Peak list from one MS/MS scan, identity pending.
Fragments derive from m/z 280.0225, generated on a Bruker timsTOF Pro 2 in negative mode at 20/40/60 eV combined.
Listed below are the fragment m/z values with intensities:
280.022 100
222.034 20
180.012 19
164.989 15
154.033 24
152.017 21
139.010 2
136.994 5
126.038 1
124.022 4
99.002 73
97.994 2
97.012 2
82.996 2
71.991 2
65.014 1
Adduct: [M-H]-
Formula: C11H11N3O2S2
Smiles: CN(CC(=O)Nc1nccs1)C(=O)c1ccsc1
Name: 2-[N-methyl-1-(thiophen-3-yl)formamido]-N-(1,3-thiazol-2-yl)acetamide
